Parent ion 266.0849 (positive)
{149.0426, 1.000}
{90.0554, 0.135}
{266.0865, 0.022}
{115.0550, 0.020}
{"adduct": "[M+H]+", "formula": "C13H15NO3S", "fragments": "149.0426 C9H9S+, 90.0554 C3H8NO2+", "smiles": "CN(CC(=O)O)C(=O)C1SCCc2ccccc21", "instrument": "Bruker timsTOF Pro 2", "collision_energy": "20 eV", "ccs": "154.2"}
